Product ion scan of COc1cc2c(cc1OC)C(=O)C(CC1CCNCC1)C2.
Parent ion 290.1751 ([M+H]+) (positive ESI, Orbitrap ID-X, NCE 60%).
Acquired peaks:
55.0542 (25, C4H7+), 69.0698 (49, C5H9+), 79.0542 (44, C6H7+), 81.0698 (99, C6H9+), 82.0651 (100, C5H8N+), 146.0728 (24, C10H10O+), 151.0754 (65, C9H11O2+), 161.0599 (33, C10H9O2+), 177.0912 (34, C11H13O2+), 189.0912 (45, C12H13O2+), 192.0782 (25, C11H12O3+), 205.0862 (61, C12H13O3+)
